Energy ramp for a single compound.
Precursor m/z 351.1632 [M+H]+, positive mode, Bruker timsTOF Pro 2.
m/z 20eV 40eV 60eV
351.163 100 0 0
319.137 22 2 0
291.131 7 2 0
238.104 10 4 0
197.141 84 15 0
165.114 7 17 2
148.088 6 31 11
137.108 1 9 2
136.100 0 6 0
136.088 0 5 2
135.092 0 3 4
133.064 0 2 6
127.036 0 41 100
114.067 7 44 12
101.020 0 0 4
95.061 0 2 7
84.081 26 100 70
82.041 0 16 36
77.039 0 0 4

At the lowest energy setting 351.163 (C17H21F2N4O2+) is the base peak; at the highest, 127.036 (C7H5F2+) is.
formula	C17H20F2N4O2
smiles	COCc1n[nH]c(C2CCCCN2C(=O)Cc2c(F)cccc2F)n1
